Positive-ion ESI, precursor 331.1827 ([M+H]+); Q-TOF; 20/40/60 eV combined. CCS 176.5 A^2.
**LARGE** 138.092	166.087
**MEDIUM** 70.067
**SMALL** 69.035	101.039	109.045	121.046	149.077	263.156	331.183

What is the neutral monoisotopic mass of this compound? 330.1744. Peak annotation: 166.087 C9H12NO2+, 149.077 C10H10F+, 138.092 C8H12NO+, 121.046 C8H6F+, 109.045 C7H6F+, 70.067 C4H8N+. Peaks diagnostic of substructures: 109.045 = fluorobenzyl; 70.067 = pyrrolinium (proline/pyrrolidine immonium). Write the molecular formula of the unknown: C19H23FN2O2. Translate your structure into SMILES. O=C(NCC1(c2ccc(F)cc2)CC1)C1CCCN1C(=O)C1CC1. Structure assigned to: 1-cyclopropanecarbonyl-N-{[1-(4-fluorophenyl)cyclopropyl]methyl}pyrrolidine-2-carboxamide.
